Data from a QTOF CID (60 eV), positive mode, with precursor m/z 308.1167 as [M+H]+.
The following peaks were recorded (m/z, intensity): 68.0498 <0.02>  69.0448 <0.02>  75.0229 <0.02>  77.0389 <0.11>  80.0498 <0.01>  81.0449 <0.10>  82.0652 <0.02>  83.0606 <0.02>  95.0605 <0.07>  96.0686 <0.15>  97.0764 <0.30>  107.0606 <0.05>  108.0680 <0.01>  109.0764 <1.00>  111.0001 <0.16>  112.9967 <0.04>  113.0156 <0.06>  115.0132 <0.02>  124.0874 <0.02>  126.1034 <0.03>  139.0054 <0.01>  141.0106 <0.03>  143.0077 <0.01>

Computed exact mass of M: 307.1088. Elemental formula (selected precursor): C15H19ClN3O2+. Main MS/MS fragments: 113.0156 C6H6Cl+; 111.0001 C6H4Cl+; 109.0764 C6H9N2+; 97.0764 C5H9N2+; 96.0686 C5H8N2+; 95.0605 C5H7N2+; 81.0449 C4H5N2+; 77.0389 C6H5+. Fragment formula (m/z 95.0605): C5H7N2+. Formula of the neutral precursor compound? C15H18ClN3O2. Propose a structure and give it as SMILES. Cn1ccnc1CCNC(=O)CCOc1ccccc1Cl.
